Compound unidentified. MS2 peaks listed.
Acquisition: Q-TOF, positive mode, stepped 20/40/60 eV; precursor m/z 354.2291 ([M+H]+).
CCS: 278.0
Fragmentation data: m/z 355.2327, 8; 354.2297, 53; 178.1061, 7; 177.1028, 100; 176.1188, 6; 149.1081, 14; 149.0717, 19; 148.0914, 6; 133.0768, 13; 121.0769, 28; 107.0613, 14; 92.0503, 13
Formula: C20H27N5O
Smiles: C1(NCc2cccnc2N2CCOCC2)CCN(c2ccncc2)CC1
Name: N-{[2-(morpholin-4-yl)pyridin-3-yl]methyl}-1-(pyridin-4-yl)piperidin-4-amine
